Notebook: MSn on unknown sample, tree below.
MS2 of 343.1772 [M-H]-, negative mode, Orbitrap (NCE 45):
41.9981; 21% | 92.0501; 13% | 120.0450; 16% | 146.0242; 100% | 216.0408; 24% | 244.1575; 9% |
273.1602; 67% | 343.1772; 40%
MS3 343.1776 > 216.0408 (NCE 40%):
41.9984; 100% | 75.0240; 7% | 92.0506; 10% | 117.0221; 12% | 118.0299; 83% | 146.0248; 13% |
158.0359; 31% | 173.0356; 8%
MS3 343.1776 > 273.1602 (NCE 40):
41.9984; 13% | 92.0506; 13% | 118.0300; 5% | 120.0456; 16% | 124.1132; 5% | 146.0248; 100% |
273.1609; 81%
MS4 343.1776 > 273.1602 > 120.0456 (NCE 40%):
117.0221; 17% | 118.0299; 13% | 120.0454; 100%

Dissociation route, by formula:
C18H23N4O3- -(C8H17N)-> C10H6N3O3-
C18H23N4O3- -(C2H2N2O)-> C16H21N2O2- -(C9H15NO)-> C7H6NO-
Formula: C18H24N4O3
Smiles: CC1CCN(C(=O)Nc2ccc(C3=NNC(=O)CO3)cc2)CC1(C)C
